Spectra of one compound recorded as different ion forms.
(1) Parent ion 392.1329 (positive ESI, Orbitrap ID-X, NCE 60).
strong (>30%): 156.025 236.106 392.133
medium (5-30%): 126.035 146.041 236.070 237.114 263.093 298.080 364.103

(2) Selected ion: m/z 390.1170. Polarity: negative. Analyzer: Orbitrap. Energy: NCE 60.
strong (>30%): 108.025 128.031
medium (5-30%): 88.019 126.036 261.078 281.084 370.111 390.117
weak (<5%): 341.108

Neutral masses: 391.1256 from 392.1329 as [M+H]+; 391.1243 from 390.1170 as [M-H]-.
Q: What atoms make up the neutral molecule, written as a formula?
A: C21H15F2N5O
Q: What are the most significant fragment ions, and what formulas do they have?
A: from the [M-H]- precursor, 370.111 C21H13FN5O-, 261.078 C15H9N4O-, 128.031 C6H4F2N-, 108.025 C6H3FN-, 88.019 C6H2N-
Q: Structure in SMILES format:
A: c1cc(F)c(C(=O)c2c[nH]c3ncc(-c4cnc(C5CC5)nc4)cc23)c(F)c1N
